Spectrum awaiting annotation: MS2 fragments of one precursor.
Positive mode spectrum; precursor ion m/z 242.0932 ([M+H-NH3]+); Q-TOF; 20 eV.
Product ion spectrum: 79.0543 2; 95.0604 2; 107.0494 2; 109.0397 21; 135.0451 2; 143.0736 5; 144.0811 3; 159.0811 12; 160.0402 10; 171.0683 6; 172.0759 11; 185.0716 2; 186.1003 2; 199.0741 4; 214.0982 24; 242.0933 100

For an [M+H-NH3]+ ion, the uncharged species has mass 242.0932 + 16.0193 = 258.1125 Da.
Candidates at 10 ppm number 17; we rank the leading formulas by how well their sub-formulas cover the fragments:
C13H14N4O2 +3.1 ppm, 97%
C10H15FN4O3 -1.3 ppm, 68%
C8H15ClN8 +6.4 ppm, 46%
C10H18N4O2S -10.0 ppm, 32%
Record: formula C13H14N4O2; mass accuracy +3.1 ppm; RDBE 9; chosen by fragment support.
Fragment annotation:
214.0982 C12H12N3O+, loss of carbon monoxide (CO)
160.0402 C9H6NO2+, loss of C4H6N2
109.0397 C5H5N2O+, loss of C8H7NO
Which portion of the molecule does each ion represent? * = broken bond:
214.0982 *c1ccc(C)c(NC(=O)c2ccnn2C)c1
160.0402 *C(=O)Nc1cc(C(*)=O)ccc1C
109.0397 *C(=O)c1ccnn1C
The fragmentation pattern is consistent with C(N)(=O)c1ccc(C)c(NC(=O)c2ccnn2C)c1, formula C13H14N4O2.
